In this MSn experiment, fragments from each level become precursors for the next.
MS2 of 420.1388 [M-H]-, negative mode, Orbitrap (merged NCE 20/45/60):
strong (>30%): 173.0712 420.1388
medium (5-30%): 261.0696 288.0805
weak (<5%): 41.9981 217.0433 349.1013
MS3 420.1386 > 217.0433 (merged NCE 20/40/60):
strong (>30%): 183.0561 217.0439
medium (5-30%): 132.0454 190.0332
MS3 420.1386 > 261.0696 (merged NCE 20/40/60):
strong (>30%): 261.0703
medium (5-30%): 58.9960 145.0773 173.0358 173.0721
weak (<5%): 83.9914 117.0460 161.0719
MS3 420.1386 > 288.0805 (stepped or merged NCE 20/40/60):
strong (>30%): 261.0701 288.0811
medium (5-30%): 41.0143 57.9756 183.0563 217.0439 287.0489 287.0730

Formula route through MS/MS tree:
C23H22N3O3S- -(C12H13NO2)-> C11H9N2OS-
C23H22N3O3S- -(C10H9NO)-> C13H13N2O2S-
C23H22N3O3S- -(C9H8O)-> C14H14N3O2S-
formula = C23H23N3O3S
smiles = CCN1C(=O)COc2ccc(-c3nc(NC(=O)CCc4ccccc4)sc3C)cc21
